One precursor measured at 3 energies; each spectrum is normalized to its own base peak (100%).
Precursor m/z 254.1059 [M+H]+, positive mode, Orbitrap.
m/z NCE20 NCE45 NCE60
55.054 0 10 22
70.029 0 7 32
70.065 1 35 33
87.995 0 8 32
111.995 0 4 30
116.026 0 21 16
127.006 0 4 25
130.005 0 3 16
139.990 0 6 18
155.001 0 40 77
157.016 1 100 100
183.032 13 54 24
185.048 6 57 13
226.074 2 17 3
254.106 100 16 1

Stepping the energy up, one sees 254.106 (C12H17ClN3O+) lose its lead to 157.016 (C6H6ClN2O+).
FORMULA: C12H16ClN3O
SMILES: CCNc1ncc(C(=O)N2CCCC2)cc1Cl
